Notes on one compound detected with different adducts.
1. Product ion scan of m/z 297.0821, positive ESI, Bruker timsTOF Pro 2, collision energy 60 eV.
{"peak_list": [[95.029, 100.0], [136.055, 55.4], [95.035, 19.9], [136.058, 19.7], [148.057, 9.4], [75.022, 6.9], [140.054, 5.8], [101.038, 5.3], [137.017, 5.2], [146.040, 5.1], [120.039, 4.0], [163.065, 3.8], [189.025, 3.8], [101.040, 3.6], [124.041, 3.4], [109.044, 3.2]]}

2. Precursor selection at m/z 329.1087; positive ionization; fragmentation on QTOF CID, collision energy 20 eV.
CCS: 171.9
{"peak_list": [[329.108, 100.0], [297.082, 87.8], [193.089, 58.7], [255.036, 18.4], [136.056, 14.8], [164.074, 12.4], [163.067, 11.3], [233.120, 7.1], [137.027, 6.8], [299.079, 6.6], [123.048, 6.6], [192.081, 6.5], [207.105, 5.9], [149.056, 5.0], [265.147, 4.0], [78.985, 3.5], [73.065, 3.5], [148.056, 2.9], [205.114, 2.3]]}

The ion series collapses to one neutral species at 328.1010 from 297.0821 as [M+H-CH3OH]+, 328.1014 from 329.1087 as [M+H]+.
Q: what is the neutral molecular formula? C13H17FN4O3S
What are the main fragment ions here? from the [M+H]+ precursor, 297.082 C12H14FN4O2S+, 255.036 C9H8FN4O2S+, 137.027 C4H9O3S+, 78.985 CH3O2S+, 73.065 C4H9O+
Structure, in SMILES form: COC(C)CS(=O)(=O)Nc1nnn(-c2ccc(F)cc2)c1C
